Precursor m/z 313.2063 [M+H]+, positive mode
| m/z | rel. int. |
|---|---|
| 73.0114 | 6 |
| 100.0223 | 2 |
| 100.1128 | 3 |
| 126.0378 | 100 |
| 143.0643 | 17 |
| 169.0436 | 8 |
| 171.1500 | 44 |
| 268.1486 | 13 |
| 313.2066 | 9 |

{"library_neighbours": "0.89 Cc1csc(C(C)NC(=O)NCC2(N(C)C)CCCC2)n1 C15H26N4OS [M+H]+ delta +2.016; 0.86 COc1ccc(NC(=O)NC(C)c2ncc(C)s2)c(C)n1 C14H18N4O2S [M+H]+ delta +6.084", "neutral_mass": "312.1984", "candidate_formulas": "C15H28N4OS (+2.1 ppm), C8H25FN10S (+7.0 ppm), C16H29N2O2P (+7.6 ppm), C19H30ClF (-9.6 ppm); 14 CHNOPSFCl formulas within 10 ppm", "formula": "C15H28N4OS", "smiles": "CCC(CC)(CNC(=O)NC(C)c1nc(C)cs1)N(C)C", "instrument": "Bruker timsTOF Pro 2", "collision_energy": "stepped 20/40/60 eV", "ccs": "175.0"}
